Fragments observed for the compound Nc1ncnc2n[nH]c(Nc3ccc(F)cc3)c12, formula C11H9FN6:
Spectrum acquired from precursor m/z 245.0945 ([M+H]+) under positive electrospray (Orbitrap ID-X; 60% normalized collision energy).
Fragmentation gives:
ABUNDANT (> 30 %)	173.0512
LESS ABUNDANT (5–30 %)	67.0289, 83.0290, 94.0398, 110.0399 [C6H5FN+], 122.0399, 146.0400, 147.0353, 149.0514, 163.0666, 174.0464, 190.0777, 200.0621, 201.0575, 228.0684 [C11H7FN5+], 245.0951 [C11H10FN6+]
